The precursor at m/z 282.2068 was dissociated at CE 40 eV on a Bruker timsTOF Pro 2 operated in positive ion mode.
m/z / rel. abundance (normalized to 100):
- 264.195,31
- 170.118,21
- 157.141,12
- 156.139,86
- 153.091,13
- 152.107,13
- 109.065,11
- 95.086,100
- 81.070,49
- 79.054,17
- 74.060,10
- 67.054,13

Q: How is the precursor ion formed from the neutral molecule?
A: [M+H]+
Q: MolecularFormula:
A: C16H27NO3
Q: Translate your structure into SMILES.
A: C1CCC1(O)CCC(=O)N1CCOC2(CCCCC2)C1
